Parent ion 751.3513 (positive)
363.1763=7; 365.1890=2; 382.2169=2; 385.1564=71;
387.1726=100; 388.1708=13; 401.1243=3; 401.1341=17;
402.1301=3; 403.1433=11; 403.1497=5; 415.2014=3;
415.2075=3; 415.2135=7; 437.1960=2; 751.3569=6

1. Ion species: [2M+Na]+
2. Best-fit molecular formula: C19H28N2O3S
3. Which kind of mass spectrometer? Bruker timsTOF Pro 2
4. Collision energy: 20 eV
5. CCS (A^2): 273.9
